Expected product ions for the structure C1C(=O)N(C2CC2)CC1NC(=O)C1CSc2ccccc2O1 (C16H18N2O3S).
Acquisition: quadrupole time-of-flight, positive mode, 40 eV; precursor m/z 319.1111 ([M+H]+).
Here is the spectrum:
Abundant (above 30% of base peak): 124.076; 96.081
Less abundant (5-30%): 151.022; 96.045
Low abundance (below 5%): 123.027; 79.055; 68.050
CCS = 171.0
